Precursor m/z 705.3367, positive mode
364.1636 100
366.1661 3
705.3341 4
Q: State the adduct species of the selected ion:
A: [2M+Na]+
Q: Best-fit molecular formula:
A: C19H23N3O3
Q: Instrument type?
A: Bruker timsTOF Pro 2
Q: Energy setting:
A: 20 eV
Q: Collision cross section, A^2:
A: 251.4
